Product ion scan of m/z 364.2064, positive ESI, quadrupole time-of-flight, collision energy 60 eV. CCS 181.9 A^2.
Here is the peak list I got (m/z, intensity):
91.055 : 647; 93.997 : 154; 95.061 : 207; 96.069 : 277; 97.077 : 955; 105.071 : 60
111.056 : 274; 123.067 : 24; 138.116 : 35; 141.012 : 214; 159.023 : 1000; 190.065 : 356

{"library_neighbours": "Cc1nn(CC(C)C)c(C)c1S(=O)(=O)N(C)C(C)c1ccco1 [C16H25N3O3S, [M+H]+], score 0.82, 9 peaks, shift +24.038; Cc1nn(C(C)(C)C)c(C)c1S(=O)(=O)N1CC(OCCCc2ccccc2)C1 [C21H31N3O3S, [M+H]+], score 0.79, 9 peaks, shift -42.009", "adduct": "[M+H]+", "neutral_mass": "363.1980", "formula": "C19H29N3O2S", "fragments": "97.077 C5H9N2+, 96.069 C5H8N2+, 91.055 C7H7+", "rdbe": "7", "smiles": "Cc1c(S(=O)(=O)N(C)C(c2ccccc2)C(C)C)c(C)nn1C(C)C"}
